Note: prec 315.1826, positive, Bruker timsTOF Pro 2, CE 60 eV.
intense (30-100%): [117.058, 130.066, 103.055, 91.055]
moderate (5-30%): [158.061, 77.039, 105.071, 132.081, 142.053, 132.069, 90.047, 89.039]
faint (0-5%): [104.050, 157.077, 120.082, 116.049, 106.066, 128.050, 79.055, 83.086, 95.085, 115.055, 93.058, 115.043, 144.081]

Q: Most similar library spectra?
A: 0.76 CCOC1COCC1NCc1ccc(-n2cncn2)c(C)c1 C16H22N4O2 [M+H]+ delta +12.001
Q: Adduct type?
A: [M+H]+
Q: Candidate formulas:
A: C17H22N4O2 (+3.3 ppm), C13H27FO7 (+4.0 ppm), C17H30OS2 (+4.8 ppm), C14H28F2O3S (+8.3 ppm); 27 CHNOPSFCl formulas within 10 ppm
Q: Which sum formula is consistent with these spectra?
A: C17H22N4O2
Q: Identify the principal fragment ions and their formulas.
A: 142.053 C9H6N2+, 91.055 C7H7+, 90.047 C7H6+, 89.039 C7H5+, 77.039 C6H5+
Q: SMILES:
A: CCCC1(NC(=O)c2cn(-c3ccc(C)cc3)nn2)CCOC1
